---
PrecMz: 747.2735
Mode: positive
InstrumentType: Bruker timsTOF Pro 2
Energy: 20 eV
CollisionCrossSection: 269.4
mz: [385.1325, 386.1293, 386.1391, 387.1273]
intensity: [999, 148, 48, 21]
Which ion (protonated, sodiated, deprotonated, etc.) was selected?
[2M+Na]+
Composition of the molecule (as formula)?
C17H22N4O3S
Total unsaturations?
9
